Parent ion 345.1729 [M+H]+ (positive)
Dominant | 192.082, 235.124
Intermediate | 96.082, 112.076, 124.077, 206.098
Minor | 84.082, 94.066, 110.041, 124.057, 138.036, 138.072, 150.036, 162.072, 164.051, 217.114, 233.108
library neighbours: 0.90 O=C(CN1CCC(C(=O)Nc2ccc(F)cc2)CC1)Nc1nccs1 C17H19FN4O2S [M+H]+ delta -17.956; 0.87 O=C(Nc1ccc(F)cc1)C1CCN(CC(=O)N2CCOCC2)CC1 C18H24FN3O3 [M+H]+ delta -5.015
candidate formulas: C15H30F2O2S2 (+0.3 ppm), C15H22F2N4O3 (-1.1 ppm), C18H21FN4O2 (+2.2 ppm), C14H29FO6S (-3.7 ppm), C12H26ClFN4O4 (+8.6 ppm); 54 CHNOPSFCl formulas within 10 ppm
formula: C18H21FN4O2
fragments: 235.124 C13H16FN2O+; 192.082 C11H11FNO+; 96.082 C6H10N+
rdbe: 10
smiles: O=C(Nc1cccc(F)c1)C1CCN(Cc2noc(C3CC3)n2)CC1
name: 1-[(5-cyclopropyl-1,2,4-oxadiazol-3-yl)methyl]-N-(3-fluorophenyl)piperidine-4-carboxamide
instrument: Bruker timsTOF Pro 2
collision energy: 40 eV
ccs: 186.7
